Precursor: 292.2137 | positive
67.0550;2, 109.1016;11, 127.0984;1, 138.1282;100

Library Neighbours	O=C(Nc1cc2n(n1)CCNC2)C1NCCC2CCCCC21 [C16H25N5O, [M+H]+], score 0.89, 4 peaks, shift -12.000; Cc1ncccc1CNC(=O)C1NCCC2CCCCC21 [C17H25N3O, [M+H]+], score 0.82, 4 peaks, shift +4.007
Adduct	[M+H]+
Formula	C15H25N5O
Smiles	CN(Cc1cn(C)nn1)C(=O)C1NCCC2CCCCC21
Instrument	Bruker timsTOF Pro 2
Collision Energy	40 eV
Ccs	169.2
